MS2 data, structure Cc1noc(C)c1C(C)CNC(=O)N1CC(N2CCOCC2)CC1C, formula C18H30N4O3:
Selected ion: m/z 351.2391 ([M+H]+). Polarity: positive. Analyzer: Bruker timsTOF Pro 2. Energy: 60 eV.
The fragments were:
mass=69.0455;height=79
mass=83.0612;height=99
mass=84.0815;height=91
mass=85.0530;height=38
mass=86.0607;height=93
mass=96.0815;height=61
mass=100.0763;height=284
mass=111.0559;height=142
mass=112.0763;height=266
mass=127.0874;height=94
mass=129.1028;height=119
mass=155.0820;height=999
